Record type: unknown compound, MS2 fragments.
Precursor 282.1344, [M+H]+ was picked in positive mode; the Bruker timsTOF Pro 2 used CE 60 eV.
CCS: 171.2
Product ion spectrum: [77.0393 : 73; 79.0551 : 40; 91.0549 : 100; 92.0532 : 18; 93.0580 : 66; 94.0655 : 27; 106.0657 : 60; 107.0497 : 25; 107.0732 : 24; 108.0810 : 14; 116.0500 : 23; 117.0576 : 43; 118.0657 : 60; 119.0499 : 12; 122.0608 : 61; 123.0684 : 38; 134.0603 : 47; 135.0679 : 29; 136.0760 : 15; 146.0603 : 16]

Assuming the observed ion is [M+H]+, M is 282.1344 - 1.0073 = 281.1271 Da.
formula_candidates=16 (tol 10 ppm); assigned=C14H19NO5; error=+2.8 ppm; rdbe=6
Subformula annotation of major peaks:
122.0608 C7H8NO+, loss of C7H12O4
106.0657 C7H8N+, loss of C7H12O5
93.0580 C6H7N+, loss of C8H13O5
91.0549 C7H7+, loss of C7H13NO5
77.0393 C6H5+, loss of C8H15NO5; phenyl
It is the C14H19NO5 compound drawn as O(CC(=O)O)c1ccc(NC(=O)COC(C)C)c(C)c1.
